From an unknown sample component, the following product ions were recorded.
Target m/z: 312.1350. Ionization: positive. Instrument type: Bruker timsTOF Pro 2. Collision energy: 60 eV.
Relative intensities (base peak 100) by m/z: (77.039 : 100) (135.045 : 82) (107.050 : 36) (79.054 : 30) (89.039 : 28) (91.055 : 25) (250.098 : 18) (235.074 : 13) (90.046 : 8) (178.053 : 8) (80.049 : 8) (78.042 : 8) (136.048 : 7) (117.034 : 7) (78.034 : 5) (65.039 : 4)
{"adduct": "[M+H]+", "neutral_mass": "311.1270", "precursor_ion": "C17H18N3O3+", "fragments": "250.098 C15H12N3O+, 135.045 C8H7O2+, 117.034 C8H5O+, 107.050 C7H7O+, 91.055 C7H7+, 89.039 C7H5+, 79.054 C6H7+, 77.039 C6H5+", "formula": "C17H17N3O3", "rdbe": "11", "groups": "carboxylic acid, nitrile, benzene ring", "name": "3-[(5-cyano-3,4-diethyl-6-oxo-1,6-dihydropyridazin-1-yl)methyl]benzoic acid", "smiles": "CCc1nn(Cc2cccc(C(=O)O)c2)c(=O)c(C#N)c1CC"}
